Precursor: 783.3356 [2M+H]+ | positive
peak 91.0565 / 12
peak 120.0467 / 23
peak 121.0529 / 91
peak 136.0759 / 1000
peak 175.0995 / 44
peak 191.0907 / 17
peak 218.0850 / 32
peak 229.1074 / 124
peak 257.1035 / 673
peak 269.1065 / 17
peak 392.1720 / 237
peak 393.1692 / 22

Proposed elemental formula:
C21H21N5O3
Total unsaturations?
14
SMILES:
C1C(=O)N(c2ccccc2OC)CC1C(=O)Nc1cnn(Cc2ccncc2)c1
Instrument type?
Bruker timsTOF Pro 2
Which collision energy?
60 eV
CCS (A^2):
258.6
